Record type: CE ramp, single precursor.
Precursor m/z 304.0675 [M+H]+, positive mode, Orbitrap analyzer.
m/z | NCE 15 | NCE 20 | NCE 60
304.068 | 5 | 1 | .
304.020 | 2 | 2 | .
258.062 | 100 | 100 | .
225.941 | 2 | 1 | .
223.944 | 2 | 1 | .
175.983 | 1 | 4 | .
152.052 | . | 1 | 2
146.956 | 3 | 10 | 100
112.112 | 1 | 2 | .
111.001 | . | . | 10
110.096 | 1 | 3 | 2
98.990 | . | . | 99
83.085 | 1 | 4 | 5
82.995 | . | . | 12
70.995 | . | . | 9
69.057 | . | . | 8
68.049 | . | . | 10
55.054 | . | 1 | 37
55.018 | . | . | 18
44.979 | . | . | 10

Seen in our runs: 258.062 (C11H16NO2S2+) tops the low-energy scan, 146.956 (C4H3O2S2+) tops the high-energy scan.
{"formula": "C12H17NO4S2", "smiles": "CC(C)C1(C(=O)O)CCN(S(=O)(=O)c2cccs2)C1"}
